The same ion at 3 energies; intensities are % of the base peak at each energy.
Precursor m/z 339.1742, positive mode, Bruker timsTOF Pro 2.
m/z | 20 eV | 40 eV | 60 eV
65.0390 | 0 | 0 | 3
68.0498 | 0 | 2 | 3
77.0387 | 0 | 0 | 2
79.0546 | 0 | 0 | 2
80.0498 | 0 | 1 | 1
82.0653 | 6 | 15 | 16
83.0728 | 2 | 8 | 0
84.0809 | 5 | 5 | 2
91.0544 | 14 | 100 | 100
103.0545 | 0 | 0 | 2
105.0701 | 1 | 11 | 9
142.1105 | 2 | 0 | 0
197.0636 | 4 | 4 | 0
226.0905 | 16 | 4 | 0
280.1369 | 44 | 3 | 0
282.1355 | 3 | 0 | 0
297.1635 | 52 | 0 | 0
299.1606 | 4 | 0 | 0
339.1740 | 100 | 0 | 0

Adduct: [M+H]+
Formula: C17H26N2O3S
Smiles: CC(=O)NC1CCN(S(=O)(=O)c2ccccc2C(C)(C)C)CC1
